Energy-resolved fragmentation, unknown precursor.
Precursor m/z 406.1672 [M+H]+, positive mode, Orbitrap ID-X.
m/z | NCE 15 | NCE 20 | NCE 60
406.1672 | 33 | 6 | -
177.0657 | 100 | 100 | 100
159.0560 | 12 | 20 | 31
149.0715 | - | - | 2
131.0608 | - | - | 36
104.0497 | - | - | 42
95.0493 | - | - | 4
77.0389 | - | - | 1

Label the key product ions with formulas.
131.0608 C8H7N2+
Chemical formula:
C22H20FN5O2
Compound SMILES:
Cc1cc(C(=O)N2CCCC(c3nc(-c4cccc(F)c4)no3)C2)c2[nH]ncc2c1
